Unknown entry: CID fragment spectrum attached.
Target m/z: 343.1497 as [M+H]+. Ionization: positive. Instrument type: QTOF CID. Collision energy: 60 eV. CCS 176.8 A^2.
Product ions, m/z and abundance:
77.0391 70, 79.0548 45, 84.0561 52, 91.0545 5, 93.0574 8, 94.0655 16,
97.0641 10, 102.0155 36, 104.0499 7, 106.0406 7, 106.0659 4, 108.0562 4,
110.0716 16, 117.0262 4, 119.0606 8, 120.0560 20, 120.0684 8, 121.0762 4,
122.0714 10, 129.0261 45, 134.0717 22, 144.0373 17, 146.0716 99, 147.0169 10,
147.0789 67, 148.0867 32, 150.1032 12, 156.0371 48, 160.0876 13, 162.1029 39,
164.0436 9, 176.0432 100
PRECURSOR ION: C14H18F3N6O+
FORMULA: C14H17F3N6O
SMILES: Cn1cnnc1C1CC(O)C(CNc2nccc(C(F)(F)F)n2)C1
